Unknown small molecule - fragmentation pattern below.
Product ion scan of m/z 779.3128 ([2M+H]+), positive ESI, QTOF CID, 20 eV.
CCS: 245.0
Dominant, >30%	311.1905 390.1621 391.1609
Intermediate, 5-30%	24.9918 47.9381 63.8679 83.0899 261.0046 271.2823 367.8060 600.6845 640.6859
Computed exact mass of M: 389.1522
What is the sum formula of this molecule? C18H23N5O3S
Give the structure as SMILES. Cn1cnnc1C1CCCN(S(=O)(=O)c2cccc(C(=O)NC3CC3)c2)C1
What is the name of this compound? N-cyclopropyl-3-{[3-(4-methyl-4H-1,2,4-triazol-3-yl)piperidin-1-yl]sulfonyl}benzamide
